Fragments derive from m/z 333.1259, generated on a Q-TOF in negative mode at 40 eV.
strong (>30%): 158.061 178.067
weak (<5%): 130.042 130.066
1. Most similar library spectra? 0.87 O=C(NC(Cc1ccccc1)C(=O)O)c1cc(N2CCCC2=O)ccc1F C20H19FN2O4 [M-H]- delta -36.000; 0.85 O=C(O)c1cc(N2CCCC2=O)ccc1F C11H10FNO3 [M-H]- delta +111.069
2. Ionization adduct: [M-H]-
3. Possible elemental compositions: C17H19FN2O4 (+0.9 ppm), C10H16F6N6 (-2.7 ppm), C14H23ClF4O2 (+2.7 ppm), C10H24FN2O7P (+8.0 ppm); 64 CHNOPSFCl formulas within 10 ppm
4. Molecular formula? C17H19FN2O4
5. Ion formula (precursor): C17H18FN2O4-
6. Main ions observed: 178.067 C10H9FNO-, 158.061 C10H8NO-
7. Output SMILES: c1c(N2CCCC2=O)ccc(F)c1C(=O)NC(C)(C(=O)O)C1CC1
